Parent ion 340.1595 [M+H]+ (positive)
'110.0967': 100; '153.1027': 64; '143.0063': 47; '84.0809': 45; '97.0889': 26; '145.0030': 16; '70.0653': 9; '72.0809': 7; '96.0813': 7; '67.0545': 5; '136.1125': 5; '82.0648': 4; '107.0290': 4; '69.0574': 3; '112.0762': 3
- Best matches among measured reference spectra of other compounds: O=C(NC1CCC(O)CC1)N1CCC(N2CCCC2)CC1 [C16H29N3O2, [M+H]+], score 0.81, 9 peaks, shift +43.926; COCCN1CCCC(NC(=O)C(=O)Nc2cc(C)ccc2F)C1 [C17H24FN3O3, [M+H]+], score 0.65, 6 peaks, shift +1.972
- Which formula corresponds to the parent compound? C17H23ClFN3O
- Which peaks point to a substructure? 84.0809 = tetrahydropyridinium (piperidine type); 70.0653 = pyrrolinium (proline/pyrrolidine immonium)
- Structure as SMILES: O=C(NCc1ccc(Cl)cc1F)N1CCC(N2CCCC2)CC1
- MS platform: Bruker timsTOF Pro 2
- Energy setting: 60 eV
- CCS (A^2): 170.9
